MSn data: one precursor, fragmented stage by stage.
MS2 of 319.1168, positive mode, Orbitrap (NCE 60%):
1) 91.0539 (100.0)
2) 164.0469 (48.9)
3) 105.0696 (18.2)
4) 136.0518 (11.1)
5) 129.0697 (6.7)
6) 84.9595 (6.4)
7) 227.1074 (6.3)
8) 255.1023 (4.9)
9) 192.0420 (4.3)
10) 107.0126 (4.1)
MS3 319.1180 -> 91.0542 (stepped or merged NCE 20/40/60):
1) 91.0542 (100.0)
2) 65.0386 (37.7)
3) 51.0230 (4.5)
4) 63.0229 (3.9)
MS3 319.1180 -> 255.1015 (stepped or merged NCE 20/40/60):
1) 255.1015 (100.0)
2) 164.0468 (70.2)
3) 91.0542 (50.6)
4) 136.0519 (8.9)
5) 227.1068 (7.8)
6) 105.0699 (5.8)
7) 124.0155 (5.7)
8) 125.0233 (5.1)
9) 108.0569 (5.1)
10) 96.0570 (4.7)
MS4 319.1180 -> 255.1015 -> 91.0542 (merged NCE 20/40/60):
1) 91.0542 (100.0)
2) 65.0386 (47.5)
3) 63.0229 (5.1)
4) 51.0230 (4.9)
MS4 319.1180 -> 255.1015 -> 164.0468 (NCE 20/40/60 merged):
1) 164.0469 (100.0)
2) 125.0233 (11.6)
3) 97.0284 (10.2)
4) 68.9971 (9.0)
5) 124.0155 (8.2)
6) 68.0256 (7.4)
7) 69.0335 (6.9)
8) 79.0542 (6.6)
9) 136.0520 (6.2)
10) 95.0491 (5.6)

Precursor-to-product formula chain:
C17H19O6+ -(C10H12O6)-> C7H7+
C17H19O6+ -(CH4O3)-> C16H15O3+ -(C9H8O3)-> C7H7+
C17H19O6+ -(CH4O3)-> C16H15O3+ -(C7H7)-> C9H8O3+
1. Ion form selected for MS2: [M+H]+
2. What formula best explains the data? C17H18O6
3. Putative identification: Agarotetrol
4. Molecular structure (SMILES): O=c1cc(CCc2ccccc2)oc2c1C(O)C(O)C(O)C2O
5. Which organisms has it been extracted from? Aquilaria sinensis, Aquilaria malaccensis
